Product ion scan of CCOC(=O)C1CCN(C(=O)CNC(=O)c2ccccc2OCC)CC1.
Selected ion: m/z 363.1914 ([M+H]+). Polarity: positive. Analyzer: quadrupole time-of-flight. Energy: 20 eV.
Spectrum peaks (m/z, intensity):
#m/z (Th)  rel. int.
121.0646  28
149.0601  410
158.1181  999
178.0864  88
206.0818  682
Ion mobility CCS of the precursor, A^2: 189.8
